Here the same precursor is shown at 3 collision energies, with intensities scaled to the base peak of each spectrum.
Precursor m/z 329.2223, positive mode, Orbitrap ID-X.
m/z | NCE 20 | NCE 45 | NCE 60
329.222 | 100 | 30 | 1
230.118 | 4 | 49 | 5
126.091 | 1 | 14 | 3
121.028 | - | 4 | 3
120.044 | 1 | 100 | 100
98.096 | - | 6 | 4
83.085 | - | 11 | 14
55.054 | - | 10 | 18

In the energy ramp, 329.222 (C20H29N2O2+) starts as the base peak and 120.044 (C7H6NO+) ends as it.
adduct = [M+H]+
fragments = 230.118 C14H16NO2+; 126.091 C7H12NO+; 120.044 C7H6NO+; 83.085 C6H11+; 55.054 C4H7+
formula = C20H28N2O2
smiles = O=C(Nc1ccc(C(=O)N2CCCCCC2)cc1)C1CCCCC1
name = N-[4-(1-azepanylcarbonyl)phenyl]cyclohexanecarboxamide
